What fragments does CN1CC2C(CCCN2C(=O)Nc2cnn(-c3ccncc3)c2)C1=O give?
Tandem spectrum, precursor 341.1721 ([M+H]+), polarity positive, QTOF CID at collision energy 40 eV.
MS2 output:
131.061 [7], 132.056 [6] = C7H6N3+, 159.067 [4] = C8H7N4+, 187.062 [100] = C9H7N4O+
